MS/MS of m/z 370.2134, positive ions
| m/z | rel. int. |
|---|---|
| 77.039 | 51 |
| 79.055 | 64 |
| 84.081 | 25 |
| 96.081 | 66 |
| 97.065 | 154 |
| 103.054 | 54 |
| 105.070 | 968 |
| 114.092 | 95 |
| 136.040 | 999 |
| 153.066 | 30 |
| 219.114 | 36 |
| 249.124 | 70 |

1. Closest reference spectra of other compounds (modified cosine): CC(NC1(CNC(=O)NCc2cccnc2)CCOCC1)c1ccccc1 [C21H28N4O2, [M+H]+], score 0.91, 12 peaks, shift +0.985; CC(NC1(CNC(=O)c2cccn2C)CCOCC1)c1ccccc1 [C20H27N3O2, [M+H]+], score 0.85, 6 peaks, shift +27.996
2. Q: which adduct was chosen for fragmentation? [M+H]+
3. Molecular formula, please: C21H27N3O3
4. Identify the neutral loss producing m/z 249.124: C8H11N
5. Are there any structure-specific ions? 77.039 = phenyl
6. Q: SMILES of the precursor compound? Cc1cc(=O)[nH]cc1C(=O)NCC1(NC(C)c2ccccc2)CCOCC1
7. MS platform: Bruker timsTOF Pro 2
8. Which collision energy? 40 eV
9. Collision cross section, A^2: 192.2
